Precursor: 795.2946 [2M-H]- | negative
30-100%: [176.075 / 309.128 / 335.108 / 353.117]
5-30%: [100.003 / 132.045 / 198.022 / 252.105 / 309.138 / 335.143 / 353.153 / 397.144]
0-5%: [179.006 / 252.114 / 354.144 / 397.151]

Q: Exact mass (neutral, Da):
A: 398.1512
Q: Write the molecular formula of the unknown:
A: C18H26N2O6S
Q: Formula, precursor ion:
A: C36H51N4O12S2-
Q: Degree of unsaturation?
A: 7
Q: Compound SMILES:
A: CC(O)C(NC(=O)c1cccc(S(=O)(=O)N(C)C2CCCCC2)c1)C(=O)O
Q: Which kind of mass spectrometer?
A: Bruker timsTOF Pro 2
Q: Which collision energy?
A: 60 eV
Q: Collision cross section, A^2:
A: 266.8
